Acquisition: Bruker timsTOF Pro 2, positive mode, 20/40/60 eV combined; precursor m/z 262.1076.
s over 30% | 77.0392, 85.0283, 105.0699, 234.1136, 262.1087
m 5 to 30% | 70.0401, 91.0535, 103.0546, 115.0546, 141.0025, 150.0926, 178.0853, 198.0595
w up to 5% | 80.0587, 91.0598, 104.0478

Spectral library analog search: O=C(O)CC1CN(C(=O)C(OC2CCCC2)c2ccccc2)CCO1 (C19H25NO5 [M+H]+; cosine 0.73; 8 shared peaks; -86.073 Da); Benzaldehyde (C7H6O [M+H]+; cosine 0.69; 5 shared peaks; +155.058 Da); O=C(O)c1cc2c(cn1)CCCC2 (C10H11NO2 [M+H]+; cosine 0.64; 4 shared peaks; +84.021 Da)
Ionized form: [M+H-CH3OH]+
Which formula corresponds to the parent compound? C15H19NO5
Any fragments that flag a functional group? 91.0535 = benzyl/tropylium; 77.0392 = phenyl
Groups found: carboxylic acid, amide, methoxy, benzene ring, morpholine
Q: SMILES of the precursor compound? COC(C(=O)N1CCOC(CC(=O)O)C1)c1ccccc1
Q: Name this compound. 2-{4-[(2R)-2-methoxy-2-phenylacetyl]morpholin-2-yl}acetic acid
